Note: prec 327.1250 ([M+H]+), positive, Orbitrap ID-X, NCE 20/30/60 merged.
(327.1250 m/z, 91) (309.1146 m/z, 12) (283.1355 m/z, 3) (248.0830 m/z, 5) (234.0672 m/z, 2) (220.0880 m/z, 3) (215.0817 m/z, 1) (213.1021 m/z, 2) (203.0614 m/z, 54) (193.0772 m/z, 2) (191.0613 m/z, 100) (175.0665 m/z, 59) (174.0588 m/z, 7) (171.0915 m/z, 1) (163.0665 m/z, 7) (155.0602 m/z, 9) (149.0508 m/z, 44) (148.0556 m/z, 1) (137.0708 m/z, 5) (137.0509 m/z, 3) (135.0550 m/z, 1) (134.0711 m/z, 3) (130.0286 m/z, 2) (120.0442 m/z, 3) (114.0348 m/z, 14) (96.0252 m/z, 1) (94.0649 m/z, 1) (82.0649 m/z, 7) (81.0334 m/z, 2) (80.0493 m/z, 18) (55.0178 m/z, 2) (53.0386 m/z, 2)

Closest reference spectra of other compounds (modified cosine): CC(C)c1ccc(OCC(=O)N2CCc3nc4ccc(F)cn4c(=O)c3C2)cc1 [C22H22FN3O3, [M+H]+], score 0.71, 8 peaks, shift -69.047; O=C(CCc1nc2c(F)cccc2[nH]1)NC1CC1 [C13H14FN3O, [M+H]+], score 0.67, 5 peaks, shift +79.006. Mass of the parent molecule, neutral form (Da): 326.1179. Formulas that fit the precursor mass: C17H15FN4O2 (-0.6 ppm), C12H16ClFN8 (+2.1 ppm), C16H22O5S (-3.3 ppm), C20H22S2 (+4.4 ppm); 30 CHNOPSFCl formulas within 5 ppm. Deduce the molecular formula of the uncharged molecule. C17H15FN4O2. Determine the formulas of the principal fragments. 309.1146 C17H14FN4O+, 203.0614 C11H8FN2O+, 191.0613 C10H8FN2O+, 175.0665 C10H8FN2+, 155.0602 C10H7N2+, 149.0508 C8H6FN2+, 82.0649 C5H8N+, 80.0493 C5H6N+. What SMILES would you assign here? O=C(Cn1cccc1)N1CCc2nc3ccc(F)cn3c(=O)c2C1.
